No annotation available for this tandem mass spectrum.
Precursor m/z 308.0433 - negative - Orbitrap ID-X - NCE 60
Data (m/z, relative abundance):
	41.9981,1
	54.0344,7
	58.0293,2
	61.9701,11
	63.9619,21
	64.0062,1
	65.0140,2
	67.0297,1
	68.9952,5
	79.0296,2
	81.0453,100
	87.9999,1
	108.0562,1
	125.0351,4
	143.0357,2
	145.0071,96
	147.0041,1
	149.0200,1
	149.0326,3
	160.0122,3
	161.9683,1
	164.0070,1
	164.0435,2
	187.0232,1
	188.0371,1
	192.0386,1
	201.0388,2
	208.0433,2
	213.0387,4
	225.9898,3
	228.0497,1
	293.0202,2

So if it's [M-H]-, the molecule itself is 308.0433 + 1.0073 = 309.0506 Da.
Searched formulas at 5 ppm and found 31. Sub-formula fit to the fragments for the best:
C9H10F3N5O2S -0.5 ppm, 99%
C7H12F4N3O4P +1.4 ppm, 87%
C10H14F2N3O2PS -2.1 ppm, 96%
C6H11F4N5O3S -4.2 ppm, 98%
C8H9F2N5O6 -4.9 ppm, 85%
The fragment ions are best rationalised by C9H10F3N5O2S (delta -0.5 ppm, RDBE 6).
Fragment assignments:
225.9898 C5H3F3N3O2S-, loss of C4H6N2
145.0071 C4H5N2O2S-, loss of C5H4F3N3
81.0453 C4H5N2-, loss of C5H4F3N3O2S
68.9952 CF3-, loss of C8H9N5O2S
63.9619 O2S-, loss of C9H9F3N5
61.9701 NOS-, loss of C9H9F3N4O
Observed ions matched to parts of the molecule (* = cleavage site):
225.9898 *S(=O)(=O)Nc1cn(C)nc1C(F)(F)F
145.0071 *S(=O)(=O)c1cnn(C)c1
81.0453 *c1cnn(C)c1
68.9952 *C(F)(F)F
We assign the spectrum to 1-methyl-N-[1-methyl-3-(trifluoromethyl)-1H-pyrazol-4-yl]-1H-pyrazole-4-sulfonamide, formula C9H10F3N5O2S, SMILES Cn1cc(S(=O)(=O)Nc2cn(C)nc2C(F)(F)F)cn1.
